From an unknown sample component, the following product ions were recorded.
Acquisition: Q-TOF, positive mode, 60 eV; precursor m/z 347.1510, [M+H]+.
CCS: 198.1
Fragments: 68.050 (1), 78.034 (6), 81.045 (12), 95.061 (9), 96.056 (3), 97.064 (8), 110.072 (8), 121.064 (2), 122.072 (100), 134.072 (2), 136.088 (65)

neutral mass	346.1430
precursor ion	C20H19N4O2+
formula	C20H18N4O2
rdbe	14
smiles	Cc1nnc(COc2ccc(Oc3ccc(C#N)cc3)cc2)n1C1CC1
